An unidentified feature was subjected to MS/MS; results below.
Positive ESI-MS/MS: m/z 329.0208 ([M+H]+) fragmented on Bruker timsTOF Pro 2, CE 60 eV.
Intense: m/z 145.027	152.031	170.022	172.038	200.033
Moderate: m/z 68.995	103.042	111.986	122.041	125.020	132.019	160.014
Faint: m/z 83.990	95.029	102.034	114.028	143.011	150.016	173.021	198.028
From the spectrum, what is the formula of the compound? C13H7F3N2O3S. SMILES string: O=C(OCc1nc2cc(C(F)(F)F)ccc2o1)c1cscn1. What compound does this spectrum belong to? [5-(trifluoromethyl)-1,3-benzoxazol-2-yl]methyl 1,3-thiazole-4-carboxylate.
